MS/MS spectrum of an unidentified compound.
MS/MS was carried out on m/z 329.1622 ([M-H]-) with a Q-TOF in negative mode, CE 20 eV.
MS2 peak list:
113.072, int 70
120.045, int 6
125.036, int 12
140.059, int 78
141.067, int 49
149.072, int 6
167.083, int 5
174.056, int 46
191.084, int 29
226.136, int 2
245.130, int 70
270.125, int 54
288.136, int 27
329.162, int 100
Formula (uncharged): C17H22N4O3
Can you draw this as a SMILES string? Cc1noc(C(NC(=O)C(C)NC(=O)c2ccccc2)C(C)C)n1
